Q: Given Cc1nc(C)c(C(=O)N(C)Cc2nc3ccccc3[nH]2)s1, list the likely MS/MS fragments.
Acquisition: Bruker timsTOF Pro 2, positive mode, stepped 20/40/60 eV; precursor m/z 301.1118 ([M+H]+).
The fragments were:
Tall | 112.022 131.061 140.017 301.112
Medium | 70.996 104.050 171.059
Short | 77.039
